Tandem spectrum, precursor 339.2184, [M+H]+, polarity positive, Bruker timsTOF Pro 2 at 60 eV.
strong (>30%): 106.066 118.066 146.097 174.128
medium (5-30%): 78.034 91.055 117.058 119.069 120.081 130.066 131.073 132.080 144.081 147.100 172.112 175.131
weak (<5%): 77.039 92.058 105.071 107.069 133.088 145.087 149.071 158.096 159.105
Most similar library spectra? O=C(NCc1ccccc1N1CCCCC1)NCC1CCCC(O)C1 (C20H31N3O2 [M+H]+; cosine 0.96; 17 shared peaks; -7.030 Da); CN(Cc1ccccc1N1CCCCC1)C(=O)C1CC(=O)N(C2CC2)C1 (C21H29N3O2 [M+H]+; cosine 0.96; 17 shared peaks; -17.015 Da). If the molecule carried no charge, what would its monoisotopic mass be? 338.2107. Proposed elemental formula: C20H26N4O. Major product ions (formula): 174.128 C12H16N+, 146.097 C10H12N+, 131.073 C9H9N+, 118.066 C8H8N+, 106.066 C7H8N+. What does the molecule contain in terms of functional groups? aniline nitrogen; urea; benzene ring; pyridine; piperidine. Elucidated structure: O=C(NCCc1ccccn1)NCc1ccccc1N1CCCCC1. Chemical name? 1-{[2-(piperidin-1-yl)phenyl]methyl}-3-[2-(pyridin-2-yl)ethyl]urea.
